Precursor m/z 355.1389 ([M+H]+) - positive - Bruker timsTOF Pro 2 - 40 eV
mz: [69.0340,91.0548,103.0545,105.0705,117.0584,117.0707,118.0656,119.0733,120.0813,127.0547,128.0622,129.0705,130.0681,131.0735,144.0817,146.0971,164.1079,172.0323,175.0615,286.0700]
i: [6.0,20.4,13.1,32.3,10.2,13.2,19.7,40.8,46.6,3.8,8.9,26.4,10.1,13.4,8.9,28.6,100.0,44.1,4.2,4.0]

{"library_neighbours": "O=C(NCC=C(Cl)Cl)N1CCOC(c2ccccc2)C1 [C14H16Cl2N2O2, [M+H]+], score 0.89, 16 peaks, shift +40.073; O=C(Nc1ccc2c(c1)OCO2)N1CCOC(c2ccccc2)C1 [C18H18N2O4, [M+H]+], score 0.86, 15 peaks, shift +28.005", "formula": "C16H17F3N4O2", "diagnostic_ions": "91.0548 = benzyl/tropylium", "rdbe": "9", "smiles": "Cn1cc(NC(=O)N2CCOC(c3ccccc3)C2)c(C(F)(F)F)n1"}
